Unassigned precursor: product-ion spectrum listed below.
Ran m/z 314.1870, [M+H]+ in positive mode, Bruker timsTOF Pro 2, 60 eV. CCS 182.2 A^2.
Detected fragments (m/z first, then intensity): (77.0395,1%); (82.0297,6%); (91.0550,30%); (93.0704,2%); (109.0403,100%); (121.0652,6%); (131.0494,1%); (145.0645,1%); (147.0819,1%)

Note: [M+H]+ assumed; M = 314.1870 - 1.0073 = 313.1797 Da.
Within 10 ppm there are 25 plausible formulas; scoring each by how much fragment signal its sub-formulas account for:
C15H24FN3O3 -1.4 ppm, 98%
C18H23N3O2 +2.2 ppm, 100%
C11H20FN9O +7.1 ppm, 100%
Rather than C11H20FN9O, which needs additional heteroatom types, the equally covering C18H23N3O2 is selected (+2.2 ppm, RDBE 9).
The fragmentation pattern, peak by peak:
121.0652 C8H9O+, loss of C10H15N3O
109.0403 C5H5N2O+, loss of C13H19NO
91.0550 C7H7+, loss of C11H17N3O2; benzyl/tropylium
82.0297 C4H4NO+, loss of C14H20N2O
Portions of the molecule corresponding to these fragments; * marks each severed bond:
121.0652 *Cc1ccccc1OC
109.0403 *C(=O)c1cn[nH]c1C
91.0550 *Cc1ccccc1*
The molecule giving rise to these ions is c1cccc(CC2CCN(C(=O)c3cn[nH]c3C)CC2)c1OC (C18H23N3O2).
